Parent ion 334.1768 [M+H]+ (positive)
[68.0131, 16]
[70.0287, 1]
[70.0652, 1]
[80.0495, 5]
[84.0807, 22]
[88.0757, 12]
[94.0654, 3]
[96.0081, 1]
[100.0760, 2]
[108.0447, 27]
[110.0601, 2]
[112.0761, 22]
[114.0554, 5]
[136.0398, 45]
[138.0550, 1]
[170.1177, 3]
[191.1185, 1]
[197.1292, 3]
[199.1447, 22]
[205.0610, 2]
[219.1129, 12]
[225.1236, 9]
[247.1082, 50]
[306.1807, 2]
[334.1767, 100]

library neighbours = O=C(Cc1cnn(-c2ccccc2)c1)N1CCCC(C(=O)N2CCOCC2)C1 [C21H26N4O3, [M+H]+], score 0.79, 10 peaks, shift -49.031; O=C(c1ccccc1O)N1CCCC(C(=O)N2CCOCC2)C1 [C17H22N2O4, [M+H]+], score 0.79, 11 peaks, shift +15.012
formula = C17H23N3O4
fragments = 247.1082 C13H15N2O3+; 199.1447 C10H19N2O2+; 136.0398 C7H6NO2+; 108.0447 C6H6NO+; 84.0807 C5H10N+
smiles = O=C(c1conc1C1CC1)N1CCCC(C(=O)N2CCOCC2)C1
instrument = Bruker timsTOF Pro 2
collision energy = stepped 20/40/60 eV
ccs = 179.4
